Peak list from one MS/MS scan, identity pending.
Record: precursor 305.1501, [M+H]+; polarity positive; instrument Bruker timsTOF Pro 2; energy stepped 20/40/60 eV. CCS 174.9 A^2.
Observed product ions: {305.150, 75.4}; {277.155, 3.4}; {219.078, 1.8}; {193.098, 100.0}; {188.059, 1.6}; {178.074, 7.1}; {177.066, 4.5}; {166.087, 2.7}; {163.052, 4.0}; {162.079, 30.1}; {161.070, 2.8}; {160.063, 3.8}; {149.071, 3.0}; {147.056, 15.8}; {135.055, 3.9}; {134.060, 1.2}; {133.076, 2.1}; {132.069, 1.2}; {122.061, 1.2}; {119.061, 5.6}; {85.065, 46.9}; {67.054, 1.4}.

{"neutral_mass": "304.1423", "fragments": "193.098 C10H13N2O2+; 178.074 C9H10N2O2+; 162.079 C9H10N2O+; 147.056 C8H7N2O+; 85.065 C5H9O+", "formula": "C16H20N2O4", "rdbe": "8", "smiles": "COc1ccc(Cc2noc(C3OCCC3C)n2)cc1OC"}
